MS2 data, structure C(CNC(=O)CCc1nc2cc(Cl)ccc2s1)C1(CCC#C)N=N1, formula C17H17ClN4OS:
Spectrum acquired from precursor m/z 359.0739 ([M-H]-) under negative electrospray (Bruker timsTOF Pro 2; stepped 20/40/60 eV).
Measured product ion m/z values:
ion at 81.9760, 2
ion at 107.0615, 3 C6H7N2-
ion at 131.9919, 6 C7H2NS-
ion at 136.0885, 8 C7H10N3-
ion at 156.9758, 56
ion at 157.9840, 65
ion at 167.9685, 100 C7H3ClNS-
ion at 174.0927, 10
ion at 193.9822, 8
ion at 221.9791, 5 C10H5ClNOS-
ion at 239.0057, 60 C10H8ClN2OS-
ion at 331.0678, 10 C17H16ClN2OS-
ion at 359.0751, 3 C17H16ClN4OS-
